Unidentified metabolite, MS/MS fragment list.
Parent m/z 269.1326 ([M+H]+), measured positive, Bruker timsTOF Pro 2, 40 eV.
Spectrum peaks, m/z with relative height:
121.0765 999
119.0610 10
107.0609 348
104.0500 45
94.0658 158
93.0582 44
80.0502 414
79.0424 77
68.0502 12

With [M+H]+ as the ion type, we get M = 269.1326 - 1.0073 = 268.1253.
formula_candidates=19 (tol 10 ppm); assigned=C13H20N2O2S; error=+2.9 ppm; rdbe=5
Given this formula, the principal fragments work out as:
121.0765 C7H9N2+, loss of C6H12O2S
107.0609 C6H7N2+, loss of C7H14O2S
104.0500 C7H6N+, loss of C6H15NO2S
94.0658 C6H8N+, loss of C7H13NO2S
93.0582 C6H7N+, loss of C7H14NO2S
80.0502 C5H6N+, loss of C8H15NO2S
79.0424 C5H5N+, loss of C8H16NO2S
Likely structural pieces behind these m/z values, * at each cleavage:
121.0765 *N(C)Cc1ccncc1
107.0609 *N(*)Cc1ccncc1
94.0658 *Cc1ccncc1
93.0582 *Cc1ccncc1
Hence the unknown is CN(Cc1ccncc1)S(=O)(=O)CCC1CCC1, corresponding to C13H20N2O2S.
